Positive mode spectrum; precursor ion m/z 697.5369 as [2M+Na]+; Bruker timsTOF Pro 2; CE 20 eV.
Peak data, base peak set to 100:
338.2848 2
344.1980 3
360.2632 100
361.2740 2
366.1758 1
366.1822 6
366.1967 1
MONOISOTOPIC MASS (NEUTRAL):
337.2729
State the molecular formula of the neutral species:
C19H35N3O2
Annotated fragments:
360.2632 C19H35N3NaO2+
